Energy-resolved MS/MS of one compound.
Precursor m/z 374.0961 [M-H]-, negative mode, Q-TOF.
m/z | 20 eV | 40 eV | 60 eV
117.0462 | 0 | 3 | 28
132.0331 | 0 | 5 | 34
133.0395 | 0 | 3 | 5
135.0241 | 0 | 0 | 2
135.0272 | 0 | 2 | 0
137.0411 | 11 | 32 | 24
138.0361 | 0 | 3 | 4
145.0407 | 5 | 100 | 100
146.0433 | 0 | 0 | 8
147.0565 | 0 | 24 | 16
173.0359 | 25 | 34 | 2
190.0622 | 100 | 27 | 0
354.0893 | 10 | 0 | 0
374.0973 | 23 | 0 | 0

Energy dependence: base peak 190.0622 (C9H8N3O2-) at low CE -> 145.0407 (C8H5N2O-) at high CE.
Fragments	354.0893 C18H13FN3O4-, 190.0622 C9H8N3O2-, 173.0359 C9H5N2O2-, 147.0565 C8H7N2O-, 145.0407 C8H5N2O-, 137.0411 C8H6FO-, 132.0331 C7H4N2O-, 117.0462 C7H5N2-
Formula	C18H15F2N3O4
Smiles	O=C(O)CC(NC(=O)Cn1c(=O)[nH]c2ccccc21)c1ccc(F)cc1F
Name	3-(2,4-difluorophenyl)-3-[2-(2-oxo-2,3-dihydro-1H-1,3-benzodiazol-1-yl)acetamido]propanoic acid
